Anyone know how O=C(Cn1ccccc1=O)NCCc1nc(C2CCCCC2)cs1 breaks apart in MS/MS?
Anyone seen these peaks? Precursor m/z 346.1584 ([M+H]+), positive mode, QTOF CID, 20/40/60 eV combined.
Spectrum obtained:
strong (>30%): 80.0504 [C5H6N+] 108.0449 [C6H6NO+] 136.0401 [C7H6NO2+] 346.1590 [C18H24N3O2S+]
medium (5-30%): 194.1005 [C11H16NS+] 211.1273 [C11H19N2S+]
weak (<5%): 78.0349 [C5H4N+] 182.1005 [C10H16NS+]
Ion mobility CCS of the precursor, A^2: 178.0
